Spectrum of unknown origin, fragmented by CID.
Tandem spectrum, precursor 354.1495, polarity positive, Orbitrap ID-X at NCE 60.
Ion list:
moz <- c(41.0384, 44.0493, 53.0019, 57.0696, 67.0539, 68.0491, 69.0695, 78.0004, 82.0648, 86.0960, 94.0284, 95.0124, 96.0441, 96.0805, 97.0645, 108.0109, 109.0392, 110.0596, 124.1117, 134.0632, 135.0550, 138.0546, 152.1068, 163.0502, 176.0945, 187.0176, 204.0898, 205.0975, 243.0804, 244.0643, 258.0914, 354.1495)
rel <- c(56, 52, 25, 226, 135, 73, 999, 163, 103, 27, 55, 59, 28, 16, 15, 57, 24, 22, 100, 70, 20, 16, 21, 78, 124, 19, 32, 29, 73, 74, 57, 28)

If [M+H]+ is correct, the neutral compound is 354.1495 - 1.0073 = 353.1422 Da.
How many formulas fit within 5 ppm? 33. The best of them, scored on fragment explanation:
C13H24FN3O5S +0.4 ppm, 91%
C14H28NO5PS -1.0 ppm, 90%
C14H17F2N7O2 +3.0 ppm, 91%
C16H23N3O4S +3.7 ppm, 99%
m/z 78.0004 fits CH4NOS+ from C16H23N3O4S but has no sub-formula in C14H17F2N7O2.
Formula C16H23N3O4S matches the most product ion signal (+3.7 ppm, 7 rings plus double bonds).
Fragment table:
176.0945 C10H12N2O+, loss of C6H12NO3S
163.0502 C8H7N2O2+, loss of C8H17NO2S
78.0004 CH4NOS+, loss of C15H20N2O3
69.0695 C5H9+, loss of C11H15N3O4S
68.0491 C4H6N+, loss of C12H18N2O4S
67.0539 C5H7+, loss of C11H17N3O4S
57.0696 C4H9+, loss of C12H15N3O4S; butyl cation
Annotated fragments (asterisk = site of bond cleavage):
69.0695 *C1CCCC1
67.0539 *C1CCCC1
57.0696 *CCCC
Everything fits o1cc(-c2nnc(C3CCCC3)o2)cc1S(=O)(=O)N(C)CCCC, a C16H23N3O4S molecule.
